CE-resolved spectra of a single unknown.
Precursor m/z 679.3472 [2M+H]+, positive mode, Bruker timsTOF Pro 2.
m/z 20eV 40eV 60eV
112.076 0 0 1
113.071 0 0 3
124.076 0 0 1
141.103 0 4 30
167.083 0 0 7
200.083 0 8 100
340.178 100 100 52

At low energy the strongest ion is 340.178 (C18H22N5O2+), but at high energy 200.083 (C11H10N3O+) outgrows it.
fragments: 340.178 C18H22N5O2+; 200.083 C11H10N3O+; 141.103 C7H13N2O+
formula: C18H21N5O2
smiles: Cn1ncc(NC(=O)N2CCC3(CNC(=O)C3)C2)c1-c1ccccc1
